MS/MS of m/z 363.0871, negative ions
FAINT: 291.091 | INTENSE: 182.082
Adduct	[M-H]-
Candidate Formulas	C16H17ClN4O4 (+1.5 ppm), C22H17FO2S (+2.9 ppm), C17H12N6O4 (+6.5 ppm), C9H22ClFN6O2S2 (+7.0 ppm); 134 CHNOPSFCl formulas within 10 ppm
Formula	C16H17ClN4O4
Groups	carboxylic acid, amide, benzene ring, aryl chloride
Smiles	O=C(O)CN(C(=O)c1cn(-c2ccccc2Cl)nn1)C1CCOCC1
Instrument	Bruker timsTOF Pro 2
Collision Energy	20 eV
Ccs	190.9
